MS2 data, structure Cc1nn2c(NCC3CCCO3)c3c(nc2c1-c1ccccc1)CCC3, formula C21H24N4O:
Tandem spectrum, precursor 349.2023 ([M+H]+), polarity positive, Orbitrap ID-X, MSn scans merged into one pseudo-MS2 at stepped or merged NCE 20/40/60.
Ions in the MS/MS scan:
tall [> 30 %]:
265.145 [C16H17N4+]; 349.202 [C21H25N4O+]
medium [5–30 %]:
43.018 [C2H3O+]; 67.054 [C5H7+]; 85.064 [C5H9O+]; 157.076 [C10H9N2+]; 224.118 [C14H14N3+]; 248.118 [C16H14N3+]; 249.113 [C15H13N4+]; 250.121
short [≤ 5 %]:
57.070 [C4H9+]; 109.076
